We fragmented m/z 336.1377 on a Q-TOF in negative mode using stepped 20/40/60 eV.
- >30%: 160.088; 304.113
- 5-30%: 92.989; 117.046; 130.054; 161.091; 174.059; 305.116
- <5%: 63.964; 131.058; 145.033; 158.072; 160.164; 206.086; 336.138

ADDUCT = [M-H]-
FORMULA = C16H23N3O3S
PRECURSOR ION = C16H22N3O3S-
FRAGMENTS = 304.113 C15H18N3O2S-; 160.088 C9H10N3-; 130.054 C8H6N2-
RDBE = 7
SMILES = C1CCCC1(CS(=O)(=O)N(C)Cc1nc2ccccc2[nH]1)OC
